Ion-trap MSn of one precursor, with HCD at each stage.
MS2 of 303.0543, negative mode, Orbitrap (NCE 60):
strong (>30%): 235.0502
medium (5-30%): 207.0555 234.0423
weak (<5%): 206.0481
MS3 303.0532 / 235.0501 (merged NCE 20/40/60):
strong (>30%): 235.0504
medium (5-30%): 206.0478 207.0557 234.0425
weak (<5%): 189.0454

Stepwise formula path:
C15H12ClN2O3-, minus CH5ClO gives C14H7N2O2-
Adduct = [M+Cl]-
Formula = C15H12N2O3
Class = Organoheterocyclic compounds > Isoquinolines and derivatives > Isoquinolones and derivatives
Smiles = COC(=O)c1[nH]c(=O)c2ccccc2c1-c1ccc[nH]1
